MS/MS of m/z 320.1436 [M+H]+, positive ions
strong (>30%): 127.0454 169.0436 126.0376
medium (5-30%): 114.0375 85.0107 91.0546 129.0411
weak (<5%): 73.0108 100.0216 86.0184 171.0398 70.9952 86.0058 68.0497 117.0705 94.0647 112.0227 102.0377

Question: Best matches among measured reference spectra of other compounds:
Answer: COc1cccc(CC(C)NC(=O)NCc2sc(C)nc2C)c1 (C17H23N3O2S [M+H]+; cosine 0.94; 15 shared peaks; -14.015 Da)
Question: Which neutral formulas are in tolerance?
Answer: C16H21N3O2S (+2.7 ppm), C13H19F2N3O4 (+6.1 ppm), C12H25Cl2F2N3 (-9.5 ppm); 43 CHNOPSFCl formulas within 10 ppm
Question: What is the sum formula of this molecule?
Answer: C16H21N3O2S
Question: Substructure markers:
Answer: 91.0546 = benzyl/tropylium
Question: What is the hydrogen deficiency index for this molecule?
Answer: 8
Question: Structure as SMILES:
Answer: Cc1nc(C)c(CNC(=O)NC(CO)Cc2ccccc2)s1
Question: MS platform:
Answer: Bruker timsTOF Pro 2
Question: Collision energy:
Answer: 60 eV
Question: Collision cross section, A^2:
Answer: 175.2
